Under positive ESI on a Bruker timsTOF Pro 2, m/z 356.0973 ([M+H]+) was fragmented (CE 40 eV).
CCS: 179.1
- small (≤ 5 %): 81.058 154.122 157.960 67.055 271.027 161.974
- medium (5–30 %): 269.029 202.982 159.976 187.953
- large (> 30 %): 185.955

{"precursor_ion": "C15H23BrN3O2+", "formula": "C15H22BrN3O2", "rdbe": "6", "groups": "amide; alcohol; tertiary amine; pyrrolidine; aryl bromide", "smiles": "Cn1cc(Br)cc1C(=O)NC1CCCC1N1CCC(O)C1", "name": "4-bromo-N-[(1R,2S)-2-(3-hydroxypyrrolidin-1-yl)cyclopentyl]-1-methyl-1H-pyrrole-2-carboxamide"}
